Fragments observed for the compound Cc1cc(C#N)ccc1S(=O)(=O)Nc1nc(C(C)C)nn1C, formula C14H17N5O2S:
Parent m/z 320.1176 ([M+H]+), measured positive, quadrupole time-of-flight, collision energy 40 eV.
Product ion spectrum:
strong (>30%): 139.099 [C6H11N4+] 140.106
medium (5-30%): 112.088 [C5H10N3+] 125.083 [C5H9N4+]
weak (<5%): 70.065
